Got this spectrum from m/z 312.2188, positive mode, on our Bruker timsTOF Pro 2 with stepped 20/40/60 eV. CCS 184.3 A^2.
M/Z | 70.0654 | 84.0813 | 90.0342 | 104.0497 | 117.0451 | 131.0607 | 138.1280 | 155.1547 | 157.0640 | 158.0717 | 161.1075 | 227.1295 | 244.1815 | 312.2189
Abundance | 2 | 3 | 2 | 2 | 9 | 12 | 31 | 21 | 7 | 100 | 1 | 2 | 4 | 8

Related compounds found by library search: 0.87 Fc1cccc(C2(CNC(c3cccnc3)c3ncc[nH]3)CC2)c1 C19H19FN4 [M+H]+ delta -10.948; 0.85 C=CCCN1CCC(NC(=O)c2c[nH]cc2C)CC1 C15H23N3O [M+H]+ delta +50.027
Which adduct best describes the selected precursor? [M+H]+
Formula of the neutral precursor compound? C18H25N5
Best-matching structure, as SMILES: c1cncc(C(NC2CC(N3CCCCC3)C2)c2ncc[nH]2)c1
Can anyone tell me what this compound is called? N-[(1H-imidazol-2-yl)(pyridin-3-yl)methyl]-3-(piperidin-1-yl)cyclobutan-1-amine
